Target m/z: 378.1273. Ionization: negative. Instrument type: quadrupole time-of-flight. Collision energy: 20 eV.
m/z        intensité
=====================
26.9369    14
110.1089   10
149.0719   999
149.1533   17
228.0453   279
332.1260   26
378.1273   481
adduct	[M-H]-
formula	C21H18FN3O3
smiles	CNC(=O)c1cccc(NC(=O)c2cccnc2OCc2ccccc2F)c1
